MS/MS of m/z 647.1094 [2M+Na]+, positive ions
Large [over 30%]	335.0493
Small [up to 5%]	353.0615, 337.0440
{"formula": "C13H16N2O3S2", "instrument": "Bruker timsTOF Pro 2", "collision_energy": "20 eV", "ccs": "239.4"}
